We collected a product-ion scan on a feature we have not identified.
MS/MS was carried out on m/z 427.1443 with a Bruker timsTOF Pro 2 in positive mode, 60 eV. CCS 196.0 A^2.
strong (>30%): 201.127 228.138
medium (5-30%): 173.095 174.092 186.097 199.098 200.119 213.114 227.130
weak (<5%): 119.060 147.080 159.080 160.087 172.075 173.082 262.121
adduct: [M+H]+
formula: C21H22N4O4S
smiles: Cc1ccc(C(=O)O)cc1S(=O)(=O)Nc1cccc(-c2nnc3n2CCCCC3)c1
